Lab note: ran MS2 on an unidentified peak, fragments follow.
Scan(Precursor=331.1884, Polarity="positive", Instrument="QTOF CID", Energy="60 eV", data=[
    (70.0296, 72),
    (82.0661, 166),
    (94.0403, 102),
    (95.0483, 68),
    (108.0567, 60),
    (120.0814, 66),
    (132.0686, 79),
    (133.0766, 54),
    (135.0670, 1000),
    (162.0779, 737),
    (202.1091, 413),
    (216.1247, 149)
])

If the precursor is [M+H]+, then M = 331.1884 - 1.0073 = 330.1811 Da.
At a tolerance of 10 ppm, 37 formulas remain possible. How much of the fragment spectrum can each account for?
C16H22N6O2 +2.1 ppm, 100%
C14H27N4O3P -2.9 ppm, 100%
C15H26N2O6 +6.2 ppm, 96%
C11H20F2N10 -8.9 ppm, 79%
C14H21F3N6 +9.5 ppm, 79%
Rather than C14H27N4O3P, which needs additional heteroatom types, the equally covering C16H22N6O2 is selected (+2.1 ppm, RDBE 9).
Can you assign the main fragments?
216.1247 C11H14N5+, loss of C5H9NO2
202.1091 C10H12N5+, loss of C6H11NO2
162.0779 C7H8N5+, loss of C9H15NO2
135.0670 C6H7N4+, loss of C10H16N2O2
132.0686 C8H8N2+, loss of C8H15N4O2
120.0814 C8H10N+, loss of C8H13N5O2
95.0483 C6H7O+, loss of C10H16N6O
82.0661 C5H8N+, loss of C11H15N5O2
70.0296 C3H4NO+, loss of C13H19N5O
Confirmed: Cc1nc2ccc(N3CC(C)C(C(=O)N4CCOCC4)C3)nn2n1 (C16H22N6O2).
